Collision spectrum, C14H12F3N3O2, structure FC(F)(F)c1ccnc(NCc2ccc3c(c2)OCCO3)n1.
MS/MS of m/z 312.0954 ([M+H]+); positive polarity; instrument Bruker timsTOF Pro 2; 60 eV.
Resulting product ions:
[77.039, 88]
[79.029, 9]
[91.054, 19]
[93.070, 14]
[102.015, 52]
[103.054, 11]
[105.034, 36]
[109.020, 5]
[121.065, 23]
[123.044, 100]
[129.026, 38]
[131.049, 14]
[147.017, 17]
[149.060, 85]
[156.037, 28]
[176.044, 23]
CCS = 166.0
